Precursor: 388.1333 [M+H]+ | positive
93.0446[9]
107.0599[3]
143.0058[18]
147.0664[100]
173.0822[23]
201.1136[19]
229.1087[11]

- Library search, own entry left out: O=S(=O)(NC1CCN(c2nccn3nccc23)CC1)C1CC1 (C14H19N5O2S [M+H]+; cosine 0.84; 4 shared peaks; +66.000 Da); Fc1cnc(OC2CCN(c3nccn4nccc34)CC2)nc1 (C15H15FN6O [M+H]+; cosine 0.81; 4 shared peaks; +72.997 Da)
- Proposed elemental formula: C19H19ClFN5O
- Major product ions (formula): 229.1087 C12H13N4O+; 201.1136 C11H13N4+; 173.0822 C9H9N4+; 147.0664 C7H7N4+; 143.0058 C7H5ClF+
- Proposed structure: O=C(NCc1ccc(F)c(Cl)c1)C1CCN(c2nnc3ccccn23)CC1
- Exam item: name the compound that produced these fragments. N-[(3-CHLORO-4-FLUOROPHENYL)METHYL]-1-{[1,2,4]TRIAZOLO[4,3-A]PYRIDIN-3-YL}PIPERIDINE-4-CARBOXAMIDE
- Instrument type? Orbitrap ID-X
- Collision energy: 60% (normalized)
